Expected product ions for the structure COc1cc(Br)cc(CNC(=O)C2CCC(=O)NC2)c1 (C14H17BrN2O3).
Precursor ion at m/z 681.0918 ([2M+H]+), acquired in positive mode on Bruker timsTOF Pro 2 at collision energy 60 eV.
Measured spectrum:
198.9761/1.00
98.0602/0.10
196.9732/0.09
341.0504/0.08
267.0001/0.08
CCS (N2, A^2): 227.4
